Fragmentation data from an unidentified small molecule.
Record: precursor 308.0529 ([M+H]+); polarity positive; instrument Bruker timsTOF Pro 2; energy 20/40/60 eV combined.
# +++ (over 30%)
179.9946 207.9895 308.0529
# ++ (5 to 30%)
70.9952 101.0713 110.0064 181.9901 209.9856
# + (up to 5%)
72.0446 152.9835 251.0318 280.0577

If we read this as [M+H]+, the neutral should be 308.0529 - 1.0073 = 307.0456 Da.
Formula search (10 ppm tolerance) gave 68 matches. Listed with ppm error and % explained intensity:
C9H10FN3O8 +1.4 ppm, 76%
C7H12F3N3O5S +2.1 ppm, 89%
C13H13N3O2S2 +2.3 ppm, 93%
C8H14ClN7S2 +5.1 ppm, 84%
C13H13N3O2S2 is favoured by the fragmentation data (+2.3 ppm; RDBE 9).
Interpreting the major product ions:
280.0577 C12H14N3OS2+, loss of carbon monoxide (CO)
207.9895 C9H6NOS2+, loss of C4H8N2O
179.9946 C8H6NS2+, loss of C5H8N2O2
110.0064 C5H4NS+, loss of C8H10N2O2S
101.0713 C4H9N2O+, loss of C9H5NOS2
72.0446 C3H6NO+, loss of C10H8N2OS2
Substructures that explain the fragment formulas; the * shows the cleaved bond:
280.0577 *CN(CCN*)C(=O)Cc1csc(-c2ccsc2)n1
207.9895 *C(=O)Cc1csc(-c2ccsc2)n1
179.9946 *Cc1csc(-c2ccsc2)n1
101.0713 *N1CCNC(=O)C1
The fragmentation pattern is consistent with O=C1CN(C(=O)Cc2csc(-c3ccsc3)n2)CCN1, formula C13H13N3O2S2.
